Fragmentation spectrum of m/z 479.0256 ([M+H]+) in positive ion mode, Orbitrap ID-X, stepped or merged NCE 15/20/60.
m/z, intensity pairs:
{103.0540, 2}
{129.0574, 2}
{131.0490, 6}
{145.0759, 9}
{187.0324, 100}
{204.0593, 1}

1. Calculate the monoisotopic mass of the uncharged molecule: 478.0189
2. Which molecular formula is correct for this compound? C21H17Cl3N4OS
3. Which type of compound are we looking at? Cinnamic acid amides
4. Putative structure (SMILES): N(C(=S)NC(NC(=O)C=Cc1ccccc1)C(Cl)(Cl)Cl)c1cccc2cccnc12
5. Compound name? salubrinal
